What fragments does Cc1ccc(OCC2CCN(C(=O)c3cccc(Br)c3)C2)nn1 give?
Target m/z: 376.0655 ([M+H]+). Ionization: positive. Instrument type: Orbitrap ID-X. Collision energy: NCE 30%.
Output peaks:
over 30% at m/z 182.944, 266.018.
5 to 30% at m/z 176.118, 211.971.
up to 5% at m/z 111.055.
